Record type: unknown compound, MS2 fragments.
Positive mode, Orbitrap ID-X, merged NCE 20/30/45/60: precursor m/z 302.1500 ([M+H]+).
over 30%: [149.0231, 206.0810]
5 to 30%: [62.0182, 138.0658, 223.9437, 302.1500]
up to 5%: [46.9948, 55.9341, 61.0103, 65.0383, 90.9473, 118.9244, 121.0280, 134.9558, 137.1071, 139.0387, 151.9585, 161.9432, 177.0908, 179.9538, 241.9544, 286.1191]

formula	C16H19N3O3
smiles	Cc1cc(C)n(CC(C)NC(=O)c2ccc3c(c2)OCO3)n1
